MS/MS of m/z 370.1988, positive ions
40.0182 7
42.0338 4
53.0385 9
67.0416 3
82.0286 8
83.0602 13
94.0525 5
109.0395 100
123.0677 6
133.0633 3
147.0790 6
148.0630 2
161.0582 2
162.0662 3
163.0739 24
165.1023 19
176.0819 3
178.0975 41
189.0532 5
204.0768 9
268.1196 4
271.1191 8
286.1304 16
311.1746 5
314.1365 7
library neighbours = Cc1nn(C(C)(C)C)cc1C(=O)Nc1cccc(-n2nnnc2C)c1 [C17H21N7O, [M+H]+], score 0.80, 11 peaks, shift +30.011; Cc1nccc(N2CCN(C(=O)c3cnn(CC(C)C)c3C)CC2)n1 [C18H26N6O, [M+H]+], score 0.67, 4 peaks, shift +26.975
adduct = [M+H]+
neutral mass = 369.1913
formula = C18H23N7O2
fragments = 178.0975 C9H12N3O+, 163.0739 C8H9N3O+, 109.0395 C5H5N2O+
groups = amide, methoxy, benzene ring, pyrazole
smiles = COc1ccc(NC(=O)c2cnn(C(C)(C)C)c2C)cc1-n1nnnc1C
instrument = Orbitrap ID-X, MSn scans merged into one pseudo-MS2
collision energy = stepped or merged NCE 20/30/40/60
